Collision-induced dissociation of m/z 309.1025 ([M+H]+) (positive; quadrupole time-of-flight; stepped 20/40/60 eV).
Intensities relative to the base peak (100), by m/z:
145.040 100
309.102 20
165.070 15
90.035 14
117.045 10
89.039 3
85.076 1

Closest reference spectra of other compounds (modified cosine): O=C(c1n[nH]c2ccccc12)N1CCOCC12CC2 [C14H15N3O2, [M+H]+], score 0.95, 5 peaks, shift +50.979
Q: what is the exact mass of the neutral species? 308.0943
So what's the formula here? C13H16N4O3S
Can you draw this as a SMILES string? CS(=O)(=O)N1CCN(C(=O)c2n[nH]c3ccccc23)CC1
Which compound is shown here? 3-(4-methanesulfonylpiperazine-1-carbonyl)-1H-indazole
